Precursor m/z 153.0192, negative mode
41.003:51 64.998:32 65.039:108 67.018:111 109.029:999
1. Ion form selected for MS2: [M-H]-
2. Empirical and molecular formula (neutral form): C7H6O4
3. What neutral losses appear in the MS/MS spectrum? CO2 (carbon dioxide) to 109.029
4. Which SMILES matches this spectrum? O=C(O)c1cc(O)cc(O)c1
5. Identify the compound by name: 3,5-DIHYDROXYBENZOIC ACID
6. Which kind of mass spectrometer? Orbitrap ID-X
7. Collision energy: NCE 30%
